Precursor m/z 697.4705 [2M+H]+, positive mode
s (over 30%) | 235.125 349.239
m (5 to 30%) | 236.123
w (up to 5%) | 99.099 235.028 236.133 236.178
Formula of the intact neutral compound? C19H29FN4O. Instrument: Bruker timsTOF Pro 2. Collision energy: 20/40/60 eV combined. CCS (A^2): 276.7.
